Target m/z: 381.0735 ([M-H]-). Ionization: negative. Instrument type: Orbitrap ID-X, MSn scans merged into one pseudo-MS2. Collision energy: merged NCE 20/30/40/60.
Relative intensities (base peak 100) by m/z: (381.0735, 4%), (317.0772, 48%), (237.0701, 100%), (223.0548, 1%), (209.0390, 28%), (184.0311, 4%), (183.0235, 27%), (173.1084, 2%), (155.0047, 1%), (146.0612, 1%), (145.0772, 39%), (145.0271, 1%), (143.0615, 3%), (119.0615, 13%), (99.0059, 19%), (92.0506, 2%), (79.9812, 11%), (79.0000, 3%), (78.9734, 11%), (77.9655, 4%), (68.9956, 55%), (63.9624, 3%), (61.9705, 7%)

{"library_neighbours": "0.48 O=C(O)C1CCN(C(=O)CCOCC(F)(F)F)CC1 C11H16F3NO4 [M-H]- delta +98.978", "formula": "C14H17F3N2O5S", "fragments": "317.0772 C13H15F2N2O3S-; 237.0701 C11H13N2O2S-; 209.0390 C9H9N2O2S-; 183.0235 C7H7N2O2S-; 68.9956 CF3-", "smiles": "NS(=O)(=O)c1ccc(N2CCCC(OCC(F)(F)F)C2)c(C(=O)O)c1", "name": "5-sulfamoyl-2-[3-(2,2,2-trifluoroethoxy)piperidin-1-yl]benzoic acid"}
